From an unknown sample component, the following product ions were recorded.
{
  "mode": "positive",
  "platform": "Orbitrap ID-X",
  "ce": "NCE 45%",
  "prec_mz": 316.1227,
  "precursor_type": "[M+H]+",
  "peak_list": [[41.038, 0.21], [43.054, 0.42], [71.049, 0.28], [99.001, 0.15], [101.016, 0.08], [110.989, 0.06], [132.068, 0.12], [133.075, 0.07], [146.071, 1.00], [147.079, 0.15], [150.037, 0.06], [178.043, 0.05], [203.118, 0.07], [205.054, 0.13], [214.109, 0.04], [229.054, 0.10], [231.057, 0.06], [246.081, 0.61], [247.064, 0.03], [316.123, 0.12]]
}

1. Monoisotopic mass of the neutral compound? 315.1154
2. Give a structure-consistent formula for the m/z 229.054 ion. C11H9N4S+
3. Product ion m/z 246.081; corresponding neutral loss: C4H6O
4. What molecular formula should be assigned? C15H17N5OS
5. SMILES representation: Cc1cc(-c2nn3c(C)nnc3s2)ccc1NC(=O)C(C)C
6. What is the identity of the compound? 2-methyl-N-[2-methyl-4-(3-methyl[1,2,4]triazolo[3,4-b][1,3,4]thiadiazol-6-yl)phenyl]propanamide
